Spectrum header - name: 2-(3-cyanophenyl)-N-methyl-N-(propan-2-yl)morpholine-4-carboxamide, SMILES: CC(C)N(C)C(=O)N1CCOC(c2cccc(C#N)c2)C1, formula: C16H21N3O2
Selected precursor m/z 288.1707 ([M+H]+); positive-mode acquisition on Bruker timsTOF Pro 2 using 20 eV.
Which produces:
70.029 : 8.6% C3H4NO+; 72.045 : 10.6% C3H6NO+; 100.076 : 77.3% C5H10NO+; 146.060 : 18.0% C9H8NO+; 189.103 : 38.2% C11H13N2O+; 215.082 : 54.5% C12H11N2O2+; 246.124 : 24.6% C13H16N3O2+; 288.171 : 100.0% C16H22N3O2+
